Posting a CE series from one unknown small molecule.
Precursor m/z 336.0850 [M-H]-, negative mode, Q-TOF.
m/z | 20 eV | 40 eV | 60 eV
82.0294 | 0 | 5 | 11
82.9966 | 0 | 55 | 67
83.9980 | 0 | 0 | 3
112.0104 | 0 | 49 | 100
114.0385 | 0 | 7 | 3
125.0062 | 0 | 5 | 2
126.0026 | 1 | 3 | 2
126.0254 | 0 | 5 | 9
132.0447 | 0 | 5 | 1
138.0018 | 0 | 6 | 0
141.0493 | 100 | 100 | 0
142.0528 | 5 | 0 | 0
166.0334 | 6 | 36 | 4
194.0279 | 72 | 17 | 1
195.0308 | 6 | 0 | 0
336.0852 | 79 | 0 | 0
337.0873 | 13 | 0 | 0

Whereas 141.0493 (C6H9N2S-) is the most intense fragment under gentle conditions, 112.0104 (C4H4N2S-) prevails under harsh ones.
Q: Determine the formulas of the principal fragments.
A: 194.0279 C9H8NO2S-, 166.0334 C8H8NOS-, 141.0493 C6H9N2S-, 112.0104 C4H4N2S-, 82.9966 C4H3S-, 82.0294 C4H4NO-
Q: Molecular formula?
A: C15H19N3O2S2
Q: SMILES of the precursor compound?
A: CCc1nc(NC(=O)CCCNC(=O)c2ccsc2)sc1C
Q: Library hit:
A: N-(4-ethyl-5-methyl-1,3-thiazol-2-yl)-4-[(thiophen-3-yl)formamido]butanamide
